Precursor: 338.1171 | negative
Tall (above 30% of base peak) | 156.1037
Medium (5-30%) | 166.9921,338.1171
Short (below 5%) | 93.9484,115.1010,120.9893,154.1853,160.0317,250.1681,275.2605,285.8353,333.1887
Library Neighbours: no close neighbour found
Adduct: [M-H]-
Candidate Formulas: C17H22ClNO4 (+1.9 ppm), C15H18F5NO2 (-4.1 ppm), C7H21Cl2F2N9 (-6.3 ppm), C14H26ClNO4S (-8.1 ppm); 59 CHNOPSFCl formulas within 10 ppm
Formula: C17H22ClNO4
Fragments: 166.9921 C8H4ClO2-; 156.1037 C8H14NO2-
Groups: carboxylic acid, amide, methoxy, benzene ring, piperidine, aryl chloride
Smiles: COc1ccc(CC(=O)N2CCCC(CCC(=O)O)C2)c(Cl)c1
Instrument: Bruker timsTOF Pro 2
Collision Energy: 20/40/60 eV combined
Ccs: 184.9
